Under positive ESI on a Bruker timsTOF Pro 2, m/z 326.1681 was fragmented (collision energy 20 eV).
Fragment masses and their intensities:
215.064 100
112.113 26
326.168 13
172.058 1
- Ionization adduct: [M+H]+
- Formulas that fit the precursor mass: C13H22F3N3O3 (-1.5 ppm), C16H21F2N3O2 (+2.0 ppm), C13H28ClN3O2S (+5.4 ppm), C11H24FN5O3S (+7.5 ppm); 29 CHNOPSFCl formulas within 10 ppm
- Proposed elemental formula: C16H21F2N3O2
- Can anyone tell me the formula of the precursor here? C16H22F2N3O2+
- What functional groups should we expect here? urea; pyridine; pyrrolidine
- What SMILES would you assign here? O=C(NCc1cc(OCC(F)F)ccn1)N1CC2CCCC2C1
